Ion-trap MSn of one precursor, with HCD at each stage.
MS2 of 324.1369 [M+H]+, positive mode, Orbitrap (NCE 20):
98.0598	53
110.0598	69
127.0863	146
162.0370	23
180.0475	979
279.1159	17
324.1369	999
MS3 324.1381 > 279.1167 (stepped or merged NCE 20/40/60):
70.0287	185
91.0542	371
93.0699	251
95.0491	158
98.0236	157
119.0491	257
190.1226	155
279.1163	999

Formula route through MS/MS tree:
C15H22N3O3S+ -(CH3NO)-> C14H19N2O2S+
1. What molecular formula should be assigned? C15H21N3O3S
2. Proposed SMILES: NC(=O)C1(O)CCN(C(=O)c2scnc2C2CCCC2)CC1
